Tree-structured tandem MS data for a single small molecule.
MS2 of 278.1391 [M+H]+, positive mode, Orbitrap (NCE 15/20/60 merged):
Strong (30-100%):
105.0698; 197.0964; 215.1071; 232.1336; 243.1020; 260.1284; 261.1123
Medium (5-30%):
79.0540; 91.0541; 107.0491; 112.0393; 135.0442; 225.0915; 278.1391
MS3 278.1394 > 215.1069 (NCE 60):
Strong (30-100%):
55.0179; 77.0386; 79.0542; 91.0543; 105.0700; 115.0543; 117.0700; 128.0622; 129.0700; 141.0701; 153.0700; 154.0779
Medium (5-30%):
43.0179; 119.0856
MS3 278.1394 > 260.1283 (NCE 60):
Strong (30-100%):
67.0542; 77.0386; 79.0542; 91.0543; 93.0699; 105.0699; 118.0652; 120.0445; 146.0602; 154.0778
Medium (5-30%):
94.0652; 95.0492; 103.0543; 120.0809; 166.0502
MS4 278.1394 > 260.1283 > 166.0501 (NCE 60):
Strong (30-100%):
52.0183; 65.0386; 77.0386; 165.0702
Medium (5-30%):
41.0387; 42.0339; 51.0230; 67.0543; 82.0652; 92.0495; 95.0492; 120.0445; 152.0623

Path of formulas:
C15H20NO4+ -(CH5NO2)-> C14H15O2+
C15H20NO4+ -(H2O)-> C15H18NO3+ -(C7H10)-> C8H8NO3+
formula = C15H19NO4
smiles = CC(=CC(=O)CC12C(=O)OC3(C)CCC1CC32)C(N)=O
name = Pinthunamide
